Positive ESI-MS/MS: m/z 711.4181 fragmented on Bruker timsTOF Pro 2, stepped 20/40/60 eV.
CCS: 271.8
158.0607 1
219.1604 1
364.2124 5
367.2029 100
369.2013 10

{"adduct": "[2M+Na]+", "neutral_mass": "344.2134", "formula": "C17H32N2O3S", "smiles": "C1(=O)CCCCN1CC1CCN(S(=O)(=O)CCC(C)(C)C)CC1"}
